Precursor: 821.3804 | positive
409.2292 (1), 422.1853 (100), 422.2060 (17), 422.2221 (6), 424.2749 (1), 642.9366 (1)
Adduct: [2M+Na]+
Formula: C22H26FN3O3
Precursor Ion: C44H52F2N6NaO6+
Fragments: 422.1853 C22H26FN3NaO3+
Rdbe: 11
Instrument: Bruker timsTOF Pro 2
Collision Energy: 40 eV
Ccs: 280.1
